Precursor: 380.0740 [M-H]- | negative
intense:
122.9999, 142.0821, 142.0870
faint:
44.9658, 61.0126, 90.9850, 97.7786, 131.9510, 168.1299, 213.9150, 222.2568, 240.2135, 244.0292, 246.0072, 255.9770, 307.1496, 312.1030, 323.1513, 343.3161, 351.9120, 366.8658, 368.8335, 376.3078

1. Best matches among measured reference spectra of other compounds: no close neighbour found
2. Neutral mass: 381.0817
3. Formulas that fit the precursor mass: C16H19N3O4S2 (-1.1 ppm), C9H16F4N5O5P (-3.3 ppm), C16H13F6NO3 (+3.4 ppm), C11H14F3N7O3S (-4.8 ppm); 149 CHNOPSFCl formulas within 10 ppm
4. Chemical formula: C16H19N3O4S2
5. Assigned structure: CC1CCC(C(=O)O)CN1C(=O)CSCc1cc(=O)n2ccsc2n1
6. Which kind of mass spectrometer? Bruker timsTOF Pro 2
7. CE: 60 eV
8. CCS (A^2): 191.1
